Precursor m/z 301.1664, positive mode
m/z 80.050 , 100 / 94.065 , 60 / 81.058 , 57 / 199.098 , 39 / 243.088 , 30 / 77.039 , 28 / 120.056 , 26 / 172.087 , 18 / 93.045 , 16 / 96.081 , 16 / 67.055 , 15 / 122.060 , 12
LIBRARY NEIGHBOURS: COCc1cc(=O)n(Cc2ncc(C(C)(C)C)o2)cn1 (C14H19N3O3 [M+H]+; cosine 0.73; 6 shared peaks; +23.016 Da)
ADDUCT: [M+H]+
FORMULA: C16H20N4O2
FRAGMENTS: 243.088 C12H11N4O2+; 199.098 C11H11N4+; 94.065 C6H8N+; 93.045 C5H5N2+; 80.050 C5H6N+
GROUPS: carboxylic acid, pyrazole, pyrimidine
SMILES: CC(C)c1nc(C=Cc2cnn(C(C)C)c2)ncc1C(=O)O
NAME: 4-(propan-2-yl)-2-{2-[1-(propan-2-yl)-1H-pyrazol-4-yl]ethenyl}pyrimidine-5-carboxylic acid
INSTRUMENT: Bruker timsTOF Pro 2
COLLISION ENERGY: 60 eV
CCS: 182.6
